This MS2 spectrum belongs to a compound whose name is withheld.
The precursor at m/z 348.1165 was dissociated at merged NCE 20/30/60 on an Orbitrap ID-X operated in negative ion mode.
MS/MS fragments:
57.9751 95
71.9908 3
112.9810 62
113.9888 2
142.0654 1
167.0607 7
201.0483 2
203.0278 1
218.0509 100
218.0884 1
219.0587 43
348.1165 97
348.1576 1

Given [M-H]-, one obtains M = 348.1165 + 1.0073 = 349.1238 Da.
The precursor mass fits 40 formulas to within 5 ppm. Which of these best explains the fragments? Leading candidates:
C10H17F2N9OS -2.0 ppm, 100%
C20H19N3OS -3.2 ppm, 100%
C13H24N3O4PS +3.6 ppm, 96%
C12H21ClFN7S -4.0 ppm, 77%
Equal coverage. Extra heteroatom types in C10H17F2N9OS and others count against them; C20H19N3OS stands (-3.2 ppm, RDBE 13).
Fragment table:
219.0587 C11H11N2OS-, loss of C9H7N
218.0509 C11H10N2OS-, loss of C9H8N
167.0607 C11H7N2-, loss of C9H11NOS
112.9810 C3HN2OS-, loss of C17H17N
57.9751 CNS-, loss of C19H18N2O
Annotation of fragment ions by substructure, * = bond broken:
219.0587 *C1NC(=S)N(C(C)c2ccccc2)C1=O
218.0509 *C1NC(=S)N(C(C)c2ccccc2)C1=O
112.9810 *C1NC(=S)N(*)C1=O
Which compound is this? 5-(1H-indol-3-ylmethyl)-3-(1-phenylethyl)-2-thioxo-4-imidazolidinone, C20H19N3OS, SMILES CC(c1ccccc1)N1C(=O)C(Cc2c[nH]c3ccccc23)NC1=S.
